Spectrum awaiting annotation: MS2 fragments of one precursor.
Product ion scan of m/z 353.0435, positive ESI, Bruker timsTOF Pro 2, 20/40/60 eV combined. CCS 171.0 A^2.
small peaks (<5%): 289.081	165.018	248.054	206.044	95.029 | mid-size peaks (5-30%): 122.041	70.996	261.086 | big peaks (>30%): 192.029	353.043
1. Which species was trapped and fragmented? [M+H]+
2. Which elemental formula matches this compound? C15H13FN2O3S2
3. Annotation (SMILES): Cc1cc(CS(=O)(=O)Cc2csc(-c3ccc(F)cc3)n2)on1
